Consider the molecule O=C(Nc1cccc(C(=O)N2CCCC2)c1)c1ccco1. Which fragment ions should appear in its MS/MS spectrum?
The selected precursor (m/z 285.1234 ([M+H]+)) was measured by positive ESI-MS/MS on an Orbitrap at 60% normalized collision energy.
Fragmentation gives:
tall (above 30% of base peak) at m/z 95.012 [C5H3O2+], 130.065 [C9H8N+], 55.054 [C4H7+], 158.060 [C10H8NO+], 186.055 [C11H8NO2+].
medium (5-30%) at m/z 65.038, 131.049 [C9H7O+], 214.050 [C12H8NO3+], 115.054, 98.060 [C5H8NO+], 103.054, 93.033, 81.033 [C5H5O+], 140.049 [C10H6N+], 56.013 [C2H2NO+].
short (below 5%) at m/z 185.047 [C11H7NO2+], 70.065 [C4H8N+], 55.018 [C3H3O+], 161.059, 94.028 [C5H4NO+].
